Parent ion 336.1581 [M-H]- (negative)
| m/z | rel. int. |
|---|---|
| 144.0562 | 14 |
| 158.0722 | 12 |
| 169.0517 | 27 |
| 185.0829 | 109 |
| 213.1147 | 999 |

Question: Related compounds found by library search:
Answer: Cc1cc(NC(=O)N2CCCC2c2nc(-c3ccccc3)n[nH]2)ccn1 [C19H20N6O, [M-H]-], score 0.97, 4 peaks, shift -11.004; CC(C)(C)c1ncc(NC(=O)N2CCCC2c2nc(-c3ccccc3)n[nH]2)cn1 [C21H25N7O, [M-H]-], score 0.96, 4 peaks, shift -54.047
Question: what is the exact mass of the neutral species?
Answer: 337.1651
Question: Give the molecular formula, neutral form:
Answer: C17H19N7O
Question: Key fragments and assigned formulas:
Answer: 213.1147 C12H13N4-; 185.0829 C10H9N4-
Question: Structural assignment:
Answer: Cn1ccc(NC(=O)N2CCCC2c2nc(-c3ccccc3)n[nH]2)n1
Question: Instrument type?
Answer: Bruker timsTOF Pro 2
Question: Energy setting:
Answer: 40 eV
Question: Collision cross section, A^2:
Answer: 185.5
